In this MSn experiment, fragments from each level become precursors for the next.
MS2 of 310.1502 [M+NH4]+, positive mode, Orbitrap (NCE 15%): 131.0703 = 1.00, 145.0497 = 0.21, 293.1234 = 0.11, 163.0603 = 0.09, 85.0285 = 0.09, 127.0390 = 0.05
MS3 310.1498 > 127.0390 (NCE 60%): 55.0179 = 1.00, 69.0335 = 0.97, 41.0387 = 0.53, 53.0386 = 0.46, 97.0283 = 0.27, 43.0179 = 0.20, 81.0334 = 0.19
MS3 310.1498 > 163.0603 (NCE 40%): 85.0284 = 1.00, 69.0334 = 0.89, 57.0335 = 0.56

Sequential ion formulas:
C12H24NO8+ -(C6H17NO5)-> C6H7O3+
C12H24NO8+ -(C6H13NO3)-> C6H11O5+
1. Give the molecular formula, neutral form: C12H20O8
2. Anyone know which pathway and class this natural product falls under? Terpenoids; Monoterpenoids
3. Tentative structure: CC1(C)COC(=O)C1OC1OC(CO)C(O)C(O)C1O
4. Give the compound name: Pantoyl lactone glucoside
5. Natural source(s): Lygodium japonicum
